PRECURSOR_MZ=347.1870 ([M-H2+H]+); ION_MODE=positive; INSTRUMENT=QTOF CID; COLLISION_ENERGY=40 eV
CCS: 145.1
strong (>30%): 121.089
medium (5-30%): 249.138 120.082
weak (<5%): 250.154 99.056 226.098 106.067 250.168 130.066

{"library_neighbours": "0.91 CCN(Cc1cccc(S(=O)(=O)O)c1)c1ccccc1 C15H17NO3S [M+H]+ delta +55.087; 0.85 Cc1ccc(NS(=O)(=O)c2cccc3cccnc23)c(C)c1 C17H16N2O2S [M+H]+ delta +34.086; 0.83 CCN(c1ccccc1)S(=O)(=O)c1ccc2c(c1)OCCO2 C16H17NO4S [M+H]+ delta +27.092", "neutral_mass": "348.1950", "candidate_formulas": "C21H24N4O (+1.0 ppm), C9H27F2N8O2P (-2.6 ppm), C20H29ClN2O (-4.2 ppm), C18H30F2O2S (+5.5 ppm), C16H30FN2O3P (-7.0 ppm); 36 CHNOPSFCl formulas within 10 ppm", "formula": "C21H24N4O", "fragments": "249.138 C17H17N2+; 121.089 C8H11N+; 120.082 C8H10N+", "smiles": "CCc1nnc(C2Cc3ccccc3CN2Cc2cc(C)cc(C)n2)o1"}
